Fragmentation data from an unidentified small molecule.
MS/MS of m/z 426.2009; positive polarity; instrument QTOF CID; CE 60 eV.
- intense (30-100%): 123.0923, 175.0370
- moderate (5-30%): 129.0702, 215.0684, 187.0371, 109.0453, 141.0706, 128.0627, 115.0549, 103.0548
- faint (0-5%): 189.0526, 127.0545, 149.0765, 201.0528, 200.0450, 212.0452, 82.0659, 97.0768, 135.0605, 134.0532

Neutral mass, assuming [M+H]+: 426.2009 - 1.0073 = 425.1936 Da.
Accurate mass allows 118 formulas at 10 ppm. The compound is C21H26F3N3O3 (+2.3 ppm, 9 rings plus double bonds).
Diagnostic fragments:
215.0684 C11H10F3O+, loss of C10H17N3O2
201.0528 C10H8F3O+, loss of C11H19N3O2
189.0526 C9H8F3O+, loss of C12H19N3O2
187.0371 C9H6F3O+, loss of C12H21N3O2
175.0370 C8H6F3O+, loss of C13H21N3O2
129.0702 C10H9+, loss of C11H18F3N3O3
127.0545 C10H7+, loss of C11H20F3N3O3
Answer: 3-(3,5-dimethyl-1H-pyrazol-4-yl)-N-{4-[3-(trifluoromethoxy)phenyl]oxan-4-yl}butanamide; C21H26F3N3O3; Cc1n[nH]c(C)c1C(C)CC(=O)NC1(c2cccc(OC(F)(F)F)c2)CCOCC1
